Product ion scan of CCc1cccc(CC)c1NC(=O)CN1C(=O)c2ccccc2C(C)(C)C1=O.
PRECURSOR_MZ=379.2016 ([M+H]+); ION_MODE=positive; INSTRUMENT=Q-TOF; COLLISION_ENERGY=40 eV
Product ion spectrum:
| m/z | rel. int. | ion |
|---|---|---|
| 117.0709 | 7 | C9H9+ |
| 131.0499 | 7 | C9H7O+ |
| 145.0654 | 68 | C10H9O+ |
| 159.0686 | 4 | C10H9NO+ |
| 174.0922 | 100 | C11H12NO+ |
| 202.0867 | 96 | C12H12NO2+ |
CCS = 189.6
